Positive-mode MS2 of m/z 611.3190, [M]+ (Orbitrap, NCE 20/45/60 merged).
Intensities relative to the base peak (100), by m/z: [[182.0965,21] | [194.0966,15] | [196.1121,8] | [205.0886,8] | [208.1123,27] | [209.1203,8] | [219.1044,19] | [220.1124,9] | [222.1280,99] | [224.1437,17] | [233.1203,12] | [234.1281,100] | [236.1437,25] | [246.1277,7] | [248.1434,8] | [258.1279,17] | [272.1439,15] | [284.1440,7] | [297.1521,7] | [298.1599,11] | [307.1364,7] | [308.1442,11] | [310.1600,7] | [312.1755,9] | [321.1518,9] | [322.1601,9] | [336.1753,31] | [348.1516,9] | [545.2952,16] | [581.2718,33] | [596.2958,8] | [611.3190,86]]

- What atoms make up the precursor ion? C42H44ClN2+
- Top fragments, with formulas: 581.2718 C40H38ClN2+; 336.1753 C25H22N+; 236.1437 C17H18N+; 234.1281 C17H16N+; 222.1280 C16H16N+; 219.1044 C16H13N+; 208.1123 C15H14N+; 182.0965 C13H12N+
- Can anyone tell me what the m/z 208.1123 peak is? C15H14N+
- Going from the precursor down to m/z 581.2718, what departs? C2H6
- Formula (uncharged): C42H44ClN2+
- List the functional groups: aniline nitrogen, benzene ring
- Structure, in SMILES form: c12ccc3ccccc3c1C(C)(C)C(=CC=C1CCCC(C=CC3=[N+](CC)c4ccc5ccccc5c4C3(C)C)=C1Cl)N2CC
